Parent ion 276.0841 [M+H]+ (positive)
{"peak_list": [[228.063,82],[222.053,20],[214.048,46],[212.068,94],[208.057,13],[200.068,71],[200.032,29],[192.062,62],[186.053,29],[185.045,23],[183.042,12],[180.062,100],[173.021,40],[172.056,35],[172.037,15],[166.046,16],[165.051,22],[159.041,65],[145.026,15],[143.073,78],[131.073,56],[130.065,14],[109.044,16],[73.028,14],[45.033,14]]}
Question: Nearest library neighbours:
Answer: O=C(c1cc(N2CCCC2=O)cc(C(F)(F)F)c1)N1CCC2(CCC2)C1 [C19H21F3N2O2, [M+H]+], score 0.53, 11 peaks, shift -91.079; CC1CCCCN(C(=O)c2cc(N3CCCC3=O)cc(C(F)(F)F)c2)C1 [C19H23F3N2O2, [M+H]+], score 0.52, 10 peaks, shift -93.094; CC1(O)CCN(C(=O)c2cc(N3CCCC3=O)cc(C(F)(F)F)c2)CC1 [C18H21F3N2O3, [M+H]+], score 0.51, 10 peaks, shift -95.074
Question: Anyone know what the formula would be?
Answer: C12H12F3NO3
Question: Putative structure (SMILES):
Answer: O=C(O)c1cc(C(F)(F)F)ccc1N1CCOCC1
Question: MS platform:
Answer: Orbitrap ID-X
Question: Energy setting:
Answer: 60% (normalized)
